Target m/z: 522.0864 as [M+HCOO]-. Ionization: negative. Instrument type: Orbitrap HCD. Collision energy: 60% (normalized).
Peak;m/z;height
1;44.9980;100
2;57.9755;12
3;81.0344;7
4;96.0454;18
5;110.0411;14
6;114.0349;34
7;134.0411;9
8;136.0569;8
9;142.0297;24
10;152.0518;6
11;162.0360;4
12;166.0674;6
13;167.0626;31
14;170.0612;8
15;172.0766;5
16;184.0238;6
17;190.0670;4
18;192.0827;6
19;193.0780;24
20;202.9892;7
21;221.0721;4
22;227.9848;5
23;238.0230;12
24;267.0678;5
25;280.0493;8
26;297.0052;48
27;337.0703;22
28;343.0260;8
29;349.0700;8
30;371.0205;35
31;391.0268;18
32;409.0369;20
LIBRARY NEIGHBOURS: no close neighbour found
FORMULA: C21H15F4N5O2S
CLASS: Azolidines / Imidazolidines
SMILES: CNC(=O)c1ccc(N2C(=S)N(c3cnc(C#N)c(C(F)(F)F)c3)C(=O)C23CCC3)cc1F
NAME: apalutamide
